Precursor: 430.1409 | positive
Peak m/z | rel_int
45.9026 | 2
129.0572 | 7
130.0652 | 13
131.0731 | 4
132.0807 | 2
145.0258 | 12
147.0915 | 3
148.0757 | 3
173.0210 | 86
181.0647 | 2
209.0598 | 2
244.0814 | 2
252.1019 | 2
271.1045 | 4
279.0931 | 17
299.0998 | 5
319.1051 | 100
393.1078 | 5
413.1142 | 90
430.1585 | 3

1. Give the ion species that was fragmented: [M+NH4]+
2. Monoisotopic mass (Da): 412.1068
3. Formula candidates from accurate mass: C19H19F3N2O3S (+0.5 ppm), C15H22ClF5O5 (-1.3 ppm), C15H26FN2O4PS2 (+3.7 ppm), C14H28ClF2O5PS (+4.6 ppm); 122 CHNOPSFCl formulas within 5 ppm
4. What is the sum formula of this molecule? C19H19F3N2O3S
5. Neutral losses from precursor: H3N (ammonia from the adduct) to 413.1142
6. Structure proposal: CCS(=O)(=O)N1CCCc2cc(NC(=O)c3ccccc3C(F)(F)F)ccc21
7. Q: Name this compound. N-[1-(ethanesulfonyl)-1,2,3,4-tetrahydroquinolin-6-yl]-2-(trifluoromethyl)benzamide
8. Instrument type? Orbitrap ID-X, MSn scans merged into one pseudo-MS2
9. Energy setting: merged NCE 15/20/40/60
